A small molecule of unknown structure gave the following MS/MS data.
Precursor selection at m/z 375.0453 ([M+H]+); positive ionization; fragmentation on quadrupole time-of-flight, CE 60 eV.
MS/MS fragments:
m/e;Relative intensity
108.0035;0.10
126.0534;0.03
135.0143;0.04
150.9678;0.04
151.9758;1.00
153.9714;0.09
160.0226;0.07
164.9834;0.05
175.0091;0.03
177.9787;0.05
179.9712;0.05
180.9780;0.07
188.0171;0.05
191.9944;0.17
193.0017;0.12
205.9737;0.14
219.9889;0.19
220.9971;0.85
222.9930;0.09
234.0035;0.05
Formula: C15H13F3N2O2S2
Smiles: Cc1nc2c(cc(OCC(=O)N(C)CC(F)(F)F)c3ccsc32)s1
